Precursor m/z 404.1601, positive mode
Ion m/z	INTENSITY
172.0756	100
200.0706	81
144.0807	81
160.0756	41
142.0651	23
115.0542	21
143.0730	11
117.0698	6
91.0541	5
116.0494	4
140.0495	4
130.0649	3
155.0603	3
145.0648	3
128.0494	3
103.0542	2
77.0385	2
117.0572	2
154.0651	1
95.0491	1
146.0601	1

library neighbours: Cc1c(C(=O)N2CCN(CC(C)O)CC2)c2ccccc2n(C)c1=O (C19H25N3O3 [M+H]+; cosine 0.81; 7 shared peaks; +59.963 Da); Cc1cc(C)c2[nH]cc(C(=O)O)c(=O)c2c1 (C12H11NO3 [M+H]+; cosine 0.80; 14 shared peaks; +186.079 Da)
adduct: [M+H]+
candidate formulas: C23H21N3O4 (-0.9 ppm), C13H27F2N5O3S2 (+1.2 ppm), C16H27ClN5O3P (-2.9 ppm), C17H27Cl2N5O2 (-3.4 ppm), C12H22F4N7O2P (+4.8 ppm); 65 CHNOPSFCl formulas within 5 ppm
formula: C23H21N3O4
fragments: 200.0706 C12H10NO2+; 172.0756 C11H10NO+; 160.0756 C10H10NO+; 144.0807 C10H10N+; 142.0651 C10H8N+
diagnostic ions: 130.0649 = indolylmethyl (quinolinium)
groups: carboxylic acid; amide; benzene ring; pyridine; indole
smiles: Cc1cc(=O)n(CC(=O)NC(Cc2c[nH]c3ccccc23)C(=O)O)c2ccccc12
instrument: Orbitrap ID-X, MSn scans merged into one pseudo-MS2
collision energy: stepped or merged NCE 15/20/40/60
